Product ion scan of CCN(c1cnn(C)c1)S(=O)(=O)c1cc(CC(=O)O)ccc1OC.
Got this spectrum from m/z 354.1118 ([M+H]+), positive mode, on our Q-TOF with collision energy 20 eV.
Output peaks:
110.072,14
124.087,56
125.095,100
185.027,8
290.150,4
308.106,27
354.112,74
